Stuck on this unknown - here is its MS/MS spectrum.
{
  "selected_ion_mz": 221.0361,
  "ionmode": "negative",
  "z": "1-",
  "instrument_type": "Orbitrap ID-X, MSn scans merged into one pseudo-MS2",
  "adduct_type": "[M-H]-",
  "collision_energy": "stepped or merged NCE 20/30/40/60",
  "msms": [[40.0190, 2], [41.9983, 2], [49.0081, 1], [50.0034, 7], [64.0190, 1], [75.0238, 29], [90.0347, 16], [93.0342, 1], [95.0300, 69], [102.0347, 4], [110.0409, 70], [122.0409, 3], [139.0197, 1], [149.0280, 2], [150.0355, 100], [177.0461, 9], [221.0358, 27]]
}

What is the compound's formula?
C10H7FN2O3
RDBE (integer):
8
List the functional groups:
carboxylic acid, benzene ring, pyrazole, aryl fluoride
Structure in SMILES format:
O=C(O)c1nn(-c2cccc(F)c2)cc1O
Identify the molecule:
1-(3-fluorophenyl)-4-hydroxy-1H-pyrazole-3-carboxylic acid
